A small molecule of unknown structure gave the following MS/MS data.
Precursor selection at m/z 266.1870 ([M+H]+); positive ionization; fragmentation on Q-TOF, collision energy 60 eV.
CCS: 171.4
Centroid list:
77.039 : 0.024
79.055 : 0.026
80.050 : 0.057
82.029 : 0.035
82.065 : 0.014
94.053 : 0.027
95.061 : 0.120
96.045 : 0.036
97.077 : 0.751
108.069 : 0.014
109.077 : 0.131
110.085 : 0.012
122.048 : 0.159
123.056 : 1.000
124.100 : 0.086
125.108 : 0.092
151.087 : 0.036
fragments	123.056 C6H7N2O+, 122.048 C6H6N2O+, 109.077 C6H9N2+, 97.077 C5H9N2+, 95.061 C5H7N2+
formula	C14H23N3O2
rdbe	5
groups	amide, pyrazole
name	1-ethyl-3,5-dimethyl-N-[(oxan-4-yl)methyl]-1H-pyrazole-4-carboxamide
smiles	CCn1nc(C)c(C(=O)NCC2CCOCC2)c1C
